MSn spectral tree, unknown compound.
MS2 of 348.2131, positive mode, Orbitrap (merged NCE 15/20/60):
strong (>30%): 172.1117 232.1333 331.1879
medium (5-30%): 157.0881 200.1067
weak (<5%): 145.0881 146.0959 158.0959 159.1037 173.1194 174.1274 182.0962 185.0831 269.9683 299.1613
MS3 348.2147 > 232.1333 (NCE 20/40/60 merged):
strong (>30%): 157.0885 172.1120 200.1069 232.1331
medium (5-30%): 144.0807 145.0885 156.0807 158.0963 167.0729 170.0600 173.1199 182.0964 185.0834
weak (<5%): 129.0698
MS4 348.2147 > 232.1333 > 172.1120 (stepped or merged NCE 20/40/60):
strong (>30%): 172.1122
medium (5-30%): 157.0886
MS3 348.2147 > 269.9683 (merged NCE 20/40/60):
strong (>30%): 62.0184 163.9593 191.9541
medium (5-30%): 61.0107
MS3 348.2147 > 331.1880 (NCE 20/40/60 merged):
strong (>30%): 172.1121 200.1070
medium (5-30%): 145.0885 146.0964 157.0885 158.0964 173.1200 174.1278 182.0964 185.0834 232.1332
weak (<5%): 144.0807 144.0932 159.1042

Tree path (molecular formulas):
C16H26N7O2+ -(C2H8N6)-> C14H18NO2+ -(C2H4O2)-> C12H14N+
C16H26N7O2+ -(H3N)-> C16H23N6O2+
Which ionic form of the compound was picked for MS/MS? [M+NH4]+. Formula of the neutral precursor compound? C16H22N6O2. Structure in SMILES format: n1nn(C)nc1NC1CCCN(C(=O)OC)c2c(C)cc(C)cc21.
